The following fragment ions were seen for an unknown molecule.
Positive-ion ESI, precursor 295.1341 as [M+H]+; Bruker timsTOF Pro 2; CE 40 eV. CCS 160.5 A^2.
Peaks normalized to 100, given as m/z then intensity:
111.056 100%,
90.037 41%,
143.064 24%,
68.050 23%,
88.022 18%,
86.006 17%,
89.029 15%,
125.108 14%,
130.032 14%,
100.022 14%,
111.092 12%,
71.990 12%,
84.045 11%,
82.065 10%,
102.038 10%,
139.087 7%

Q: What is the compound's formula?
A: C12H18N6OS
Q: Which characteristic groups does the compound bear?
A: amide; nitrile; thioether
Q: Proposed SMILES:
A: CCN(CC(C)C#N)C(=O)CSc1nnnn1C1CC1
